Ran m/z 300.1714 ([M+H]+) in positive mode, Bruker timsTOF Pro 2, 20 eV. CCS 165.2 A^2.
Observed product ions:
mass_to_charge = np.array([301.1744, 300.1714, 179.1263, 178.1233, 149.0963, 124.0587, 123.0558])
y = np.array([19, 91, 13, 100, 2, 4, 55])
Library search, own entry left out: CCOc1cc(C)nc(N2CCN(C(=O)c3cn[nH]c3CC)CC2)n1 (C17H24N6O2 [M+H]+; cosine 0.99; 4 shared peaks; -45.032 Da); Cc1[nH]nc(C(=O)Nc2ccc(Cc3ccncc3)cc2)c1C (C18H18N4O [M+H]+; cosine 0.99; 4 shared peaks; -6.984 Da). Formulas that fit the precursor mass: C17H21N3O2 (+2.5 ppm), C15H26NO3P (-3.0 ppm), C12H27FNO4P (-6.9 ppm), C11H26ClN3O4 (+9.8 ppm); 22 CHNOPSFCl formulas within 10 ppm. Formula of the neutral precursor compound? C17H21N3O2. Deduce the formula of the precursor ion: C17H22N3O2+. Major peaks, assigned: 178.1233 C11H16NO+, 123.0558 C6H7N2O+. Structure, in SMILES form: COc1ccc2c(c1)CCN(C(=O)CCc1ncc[nH]1)CC2.
